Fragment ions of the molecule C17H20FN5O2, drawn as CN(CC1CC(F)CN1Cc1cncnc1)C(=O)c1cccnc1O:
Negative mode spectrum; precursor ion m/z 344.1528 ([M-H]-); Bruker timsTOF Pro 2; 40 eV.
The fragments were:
79.031 = 0.06
93.022 = 0.06
94.031 = 0.47
107.038 = 0.09
121.017 = 0.06
151.051 = 1.00
324.148 = 0.14
344.153 = 0.09
CCS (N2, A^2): 180.2
